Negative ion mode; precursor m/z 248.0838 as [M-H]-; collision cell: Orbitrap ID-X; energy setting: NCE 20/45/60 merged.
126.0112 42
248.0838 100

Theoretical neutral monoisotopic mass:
249.0920
Molecular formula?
C14H16ClNO
Write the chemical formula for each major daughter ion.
126.0112 C6H5ClN-
Annotation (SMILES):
c1(Cl)cccc(NC(=O)C2C3CCCCC32)c1
